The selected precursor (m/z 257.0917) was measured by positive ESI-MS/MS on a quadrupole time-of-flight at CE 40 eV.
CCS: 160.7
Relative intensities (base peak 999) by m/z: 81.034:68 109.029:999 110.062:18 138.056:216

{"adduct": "[M+H]+", "neutral_mass": "256.0848", "fragments": "138.056 C7H8NO2+; 109.029 C6H5O2+; 81.034 C5H5O+", "formula": "C14H12N2O3", "smiles": "CNC(=O)c1occc1COc1cccc(C#N)c1"}
